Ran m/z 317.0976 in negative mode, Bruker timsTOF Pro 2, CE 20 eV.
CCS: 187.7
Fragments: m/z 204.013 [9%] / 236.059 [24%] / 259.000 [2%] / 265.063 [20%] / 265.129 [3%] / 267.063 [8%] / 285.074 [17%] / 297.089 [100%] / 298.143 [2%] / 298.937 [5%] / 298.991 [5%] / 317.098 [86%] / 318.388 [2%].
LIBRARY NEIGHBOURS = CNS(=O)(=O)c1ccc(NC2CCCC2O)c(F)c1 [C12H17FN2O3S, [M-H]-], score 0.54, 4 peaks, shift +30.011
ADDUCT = [M-H]-
NEUTRAL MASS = 318.1050
FORMULA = C13H19FN2O4S
FRAGMENTS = 285.074 C12H14FN2O3S-, 267.063 C12H12FN2O2S-
SMILES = CNS(=O)(=O)c1ccc(N2CC(OC)CC2CO)c(F)c1
